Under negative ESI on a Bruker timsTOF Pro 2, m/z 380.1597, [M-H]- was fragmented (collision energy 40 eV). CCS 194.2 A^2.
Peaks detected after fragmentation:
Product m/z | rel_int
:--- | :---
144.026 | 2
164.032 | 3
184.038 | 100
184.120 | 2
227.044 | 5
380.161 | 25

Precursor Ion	C19H21F3N3O2-
Fragments	227.044 C10H6F3N2O-; 184.038 C9H5F3N-; 164.032 C9H4F2N-
Formula	C19H22F3N3O2
Rdbe	9
Groups	amide, lactam, benzene ring, indole, trifluoromethyl
Smiles	CC(C)(C)C1NC(=O)CCC1NC(=O)c1cc2ccc(C(F)(F)F)cc2[nH]1
